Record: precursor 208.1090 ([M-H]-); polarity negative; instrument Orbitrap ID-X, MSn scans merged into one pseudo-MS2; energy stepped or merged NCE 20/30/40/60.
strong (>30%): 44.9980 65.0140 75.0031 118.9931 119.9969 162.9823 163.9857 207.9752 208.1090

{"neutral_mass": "209.1164", "formula": "C10H15N3O2", "fragments": "119.9969 C5N2O2-; 65.0140 C3HN2-; 44.9980 CHO2-", "smiles": "COC(=O)c1cnc(C2CCNCC2)[nH]1"}
